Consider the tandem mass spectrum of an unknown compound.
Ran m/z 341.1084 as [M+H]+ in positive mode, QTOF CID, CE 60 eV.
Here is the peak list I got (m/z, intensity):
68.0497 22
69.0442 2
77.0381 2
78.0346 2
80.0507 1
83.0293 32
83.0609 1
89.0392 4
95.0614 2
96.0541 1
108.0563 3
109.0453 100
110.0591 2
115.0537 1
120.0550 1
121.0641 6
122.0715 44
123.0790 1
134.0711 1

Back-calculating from [M+H]+, 341.1084 - 1.0073 yields a neutral mass of 340.1011 Da.
90 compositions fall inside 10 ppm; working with C14H17FN4O3S (+1.7 ppm; RDBE 8).
Interpretation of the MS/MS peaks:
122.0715 C6H8N3+, loss of C8H10FNO3S
109.0453 C7H6F+, loss of C7H12N4O3S; fluorobenzyl
Substructures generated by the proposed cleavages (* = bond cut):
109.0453 *c1cccc(F)c1C
Thus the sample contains 3-fluoro-2-methyl-N-{[5-(oxolan-3-yl)-4H-1,2,4-triazol-3-yl]methyl}benzene-1-sulfonamide (C14H17FN4O3S), drawn as Cc1c(F)cccc1S(=O)(=O)NCc1nnc(C2CCOC2)[nH]1.
